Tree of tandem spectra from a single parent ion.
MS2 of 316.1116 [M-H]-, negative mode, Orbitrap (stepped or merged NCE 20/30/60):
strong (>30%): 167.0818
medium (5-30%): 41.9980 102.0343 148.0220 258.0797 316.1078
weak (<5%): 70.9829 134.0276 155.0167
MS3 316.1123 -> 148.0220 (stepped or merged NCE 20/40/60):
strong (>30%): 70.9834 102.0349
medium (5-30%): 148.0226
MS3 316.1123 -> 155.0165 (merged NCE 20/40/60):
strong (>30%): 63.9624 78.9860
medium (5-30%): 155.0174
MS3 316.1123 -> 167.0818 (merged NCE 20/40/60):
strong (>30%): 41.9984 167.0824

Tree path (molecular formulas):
C16H18N3O2S- -(C8H12N2O2)-> C8H6NS-
C16H18N3O2S- -(C8H7NS)-> C8H11N2O2-
Formula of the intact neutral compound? C16H19N3O2S. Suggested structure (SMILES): NC(=O)C1CCCCC1NC(=O)Cc1nsc2ccccc12.
